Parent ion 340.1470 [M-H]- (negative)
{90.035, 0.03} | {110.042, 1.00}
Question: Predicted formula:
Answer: C19H20FN3O2
Question: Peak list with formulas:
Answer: 110.042 C6H5FN-
Question: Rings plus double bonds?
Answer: 11
Question: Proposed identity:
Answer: N'-(4-fluorophenyl)-N-[(1-phenylpyrrolidin-3-yl)methyl]ethanediamide
Question: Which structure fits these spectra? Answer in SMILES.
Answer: O=C(NCC1CCN(c2ccccc2)C1)C(=O)Nc1ccc(F)cc1
Question: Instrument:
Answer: Bruker timsTOF Pro 2
Question: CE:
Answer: 40 eV
Question: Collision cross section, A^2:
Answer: 192.2
